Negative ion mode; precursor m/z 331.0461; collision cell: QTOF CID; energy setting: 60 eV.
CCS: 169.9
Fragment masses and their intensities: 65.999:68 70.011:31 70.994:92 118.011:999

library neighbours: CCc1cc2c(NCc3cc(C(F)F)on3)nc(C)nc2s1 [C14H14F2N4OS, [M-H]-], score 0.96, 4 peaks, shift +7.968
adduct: [M-H]-
formula: C14H12ClF3N2O2
fragments: 118.011 C4H2F2NO-
smiles: CC(C)(NC(=O)c1ccc(F)cc1Cl)c1cc(C(F)F)on1
